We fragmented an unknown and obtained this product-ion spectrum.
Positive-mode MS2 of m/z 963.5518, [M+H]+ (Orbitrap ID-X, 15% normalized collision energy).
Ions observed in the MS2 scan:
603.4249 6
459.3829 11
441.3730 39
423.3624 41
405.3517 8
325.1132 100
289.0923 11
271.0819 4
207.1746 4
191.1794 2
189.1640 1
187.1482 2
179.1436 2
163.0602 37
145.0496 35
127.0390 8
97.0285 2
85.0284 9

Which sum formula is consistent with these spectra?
C48H82O19
Compound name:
Mogroside III A1
Top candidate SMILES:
CC(CCC(OC1OC(COC2OC(CO)C(O)C(O)C2O)C(O)C(O)C1OC1OC(CO)C(O)C(O)C1O)C(C)(C)O)C1CCC2(C)C3CC=C4C(CCC(O)C4(C)C)C3(C)C(O)CC12C
